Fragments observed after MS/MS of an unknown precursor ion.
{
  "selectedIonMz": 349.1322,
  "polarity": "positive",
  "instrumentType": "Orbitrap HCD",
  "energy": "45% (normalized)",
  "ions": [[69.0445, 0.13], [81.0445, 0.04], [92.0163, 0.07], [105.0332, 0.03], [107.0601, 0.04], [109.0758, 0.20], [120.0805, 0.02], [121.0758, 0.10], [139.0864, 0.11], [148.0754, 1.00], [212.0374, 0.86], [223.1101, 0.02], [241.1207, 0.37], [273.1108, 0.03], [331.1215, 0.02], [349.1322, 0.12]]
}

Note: [M+H]+ assumed; M = 349.1322 - 1.0073 = 348.1249 Da.
Of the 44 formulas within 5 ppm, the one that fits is C16H20N4O3S (-2.0 ppm, RDBE 9).
Peak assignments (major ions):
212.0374 C9H10NO3S+, loss of C7H11N3
148.0754 C9H10NO+, loss of C7H11N3O2S
121.0758 C7H9N2+, loss of C9H12N2O3S
109.0758 C6H9N2+, loss of C10H12N2O3S
92.0163 C2H6NOS+, loss of C14H15N3O2
81.0445 C4H5N2+, loss of C12H16N2O3S
69.0445 C3H5N2+, loss of C13H16N2O3S
Fragment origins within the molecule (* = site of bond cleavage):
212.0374 *C(=O)c1ccc(S(=O)(=O)N(C)C)cc1
121.0758 *CC(C*)Cn1ccnc1
81.0445 *Cn1ccnc1
69.0445 *n1ccnc1
Compound: CN(C)S(=O)(=O)c1ccc(C(=O)N2CC(Cn3ccnc3)C2)cc1; Formula: C16H20N4O3S
